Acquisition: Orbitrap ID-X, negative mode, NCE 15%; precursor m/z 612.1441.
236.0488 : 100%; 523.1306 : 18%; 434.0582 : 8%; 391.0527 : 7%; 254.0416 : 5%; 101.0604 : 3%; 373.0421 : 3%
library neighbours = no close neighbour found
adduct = [M+HCOO]-
candidate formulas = C23H29N5O8S2 (+0.3 ppm), C24H28ClF2N7OS2 (+1.0 ppm), C14H31F5N7O5PS2 (-4.7 ppm); 326 CHNOPSFCl formulas within 5 ppm
formula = C23H29N5O8S2
fragments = 523.1306 C22H27N4O7S2-
smiles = CCC=C(C(=O)NC1C(=O)N2C(C(=O)OCOC(=O)C(C)(C)C)=C(COC(N)=O)CSC12)c1csc(N)n1
name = Cefcapene pivoxil
